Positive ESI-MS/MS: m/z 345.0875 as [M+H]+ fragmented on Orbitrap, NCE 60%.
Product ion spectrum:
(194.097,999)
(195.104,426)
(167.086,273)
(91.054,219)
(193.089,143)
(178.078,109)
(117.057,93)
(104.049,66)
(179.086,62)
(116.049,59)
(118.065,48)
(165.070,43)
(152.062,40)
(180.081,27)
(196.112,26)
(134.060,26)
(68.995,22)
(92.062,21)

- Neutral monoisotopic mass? 344.0806
- Which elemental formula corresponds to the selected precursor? C15H16F3N2O2S+
- Major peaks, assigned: 195.104 C14H13N+, 194.097 C14H12N+, 91.054 C7H7+
- Write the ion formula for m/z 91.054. C7H7+
- Loss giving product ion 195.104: CH3F3NO2S
- Peaks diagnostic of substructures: 91.054 = benzyl/tropylium
- Formula: C15H15F3N2O2S
- IHD? 8
- Which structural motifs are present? primary amine, sulfonamide, benzene ring, trifluoromethyl
- 2D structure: NC(c1ccccc1)C(NS(=O)(=O)C(F)(F)F)c1ccccc1
